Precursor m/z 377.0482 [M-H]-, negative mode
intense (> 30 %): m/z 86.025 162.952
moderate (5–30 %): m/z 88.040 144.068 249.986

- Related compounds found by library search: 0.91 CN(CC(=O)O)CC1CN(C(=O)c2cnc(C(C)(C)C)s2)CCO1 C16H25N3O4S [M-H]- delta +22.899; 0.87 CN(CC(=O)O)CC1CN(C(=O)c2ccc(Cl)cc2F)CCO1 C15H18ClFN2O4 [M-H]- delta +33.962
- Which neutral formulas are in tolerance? C15H17Cl2FN2O4 (+1.4 ppm), C10H19O13P (-2.3 ppm), C12H13F2N4O6P (+3.7 ppm), C13H14Cl2F2N6O (-5.1 ppm); 190 CHNOPSFCl formulas within 10 ppm
- State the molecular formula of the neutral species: C15H17Cl2FN2O4
- Identity: 2-({[4-(2,4-dichloro-5-fluorobenzoyl)morpholin-2-yl]methyl}(methyl)amino)acetic acid
- Candidate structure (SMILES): c1(F)cc(C(=O)N2CCOC(CN(C)CC(=O)O)C2)c(Cl)cc1Cl
- MS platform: Bruker timsTOF Pro 2
- Collision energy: 40 eV
- CCS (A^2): 177.2
